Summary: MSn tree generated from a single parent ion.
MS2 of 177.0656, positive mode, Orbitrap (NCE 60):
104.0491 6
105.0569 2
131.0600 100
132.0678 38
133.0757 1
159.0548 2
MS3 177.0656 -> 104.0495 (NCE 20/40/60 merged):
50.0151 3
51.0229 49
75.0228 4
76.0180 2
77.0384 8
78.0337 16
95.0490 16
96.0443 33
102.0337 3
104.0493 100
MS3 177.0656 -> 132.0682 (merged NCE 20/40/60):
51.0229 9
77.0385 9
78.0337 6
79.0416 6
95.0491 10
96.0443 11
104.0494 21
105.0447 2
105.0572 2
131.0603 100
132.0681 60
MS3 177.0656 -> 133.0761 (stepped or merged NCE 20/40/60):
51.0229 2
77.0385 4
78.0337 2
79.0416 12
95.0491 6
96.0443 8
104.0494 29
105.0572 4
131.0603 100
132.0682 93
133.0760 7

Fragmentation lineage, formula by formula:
C9H9N2O2+ -(CHO2)-> C8H8N2+
C9H9N2O2+ -(CO2)-> C8H9N2+
Adduct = [M+H]+
Formula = C9H8N2O2
Smiles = O=C(O)Cc1c[nH]c2cnccc12
